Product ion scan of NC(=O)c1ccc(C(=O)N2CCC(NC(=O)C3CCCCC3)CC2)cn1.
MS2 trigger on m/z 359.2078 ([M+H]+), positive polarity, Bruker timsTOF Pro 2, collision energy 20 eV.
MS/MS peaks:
83.0860 ... 12 (C6H11+)
111.0812 ... 3 (C7H11O+)
232.1093 ... 13 (C12H14N3O2+)
249.1353 ... 100 (C12H17N4O2+)
359.2084 ... 77 (C19H27N4O3+)
